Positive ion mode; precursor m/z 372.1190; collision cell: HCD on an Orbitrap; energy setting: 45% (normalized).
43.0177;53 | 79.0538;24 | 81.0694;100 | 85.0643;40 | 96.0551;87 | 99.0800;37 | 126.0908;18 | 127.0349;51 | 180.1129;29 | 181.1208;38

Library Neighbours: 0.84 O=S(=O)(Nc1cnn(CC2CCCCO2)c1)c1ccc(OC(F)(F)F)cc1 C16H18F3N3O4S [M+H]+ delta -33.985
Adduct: [M+H]+
Candidate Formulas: C16H19F2N3O3S (+0.6 ppm), C12H22ClF4NO5 (-1.5 ppm), C11H23ClN5O5P (-2.2 ppm), C13H17F4N3O5 (+3.5 ppm), C10H22Cl2F3N5O2 (+3.9 ppm); 56 CHNOPSFCl formulas within 5 ppm
Formula: C16H19F2N3O3S
Precursor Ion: C16H20F2N3O3S+
Smiles: O=S(=O)(Cc1cc(F)ccc1F)Nc1cnn(CC2CCCCO2)c1
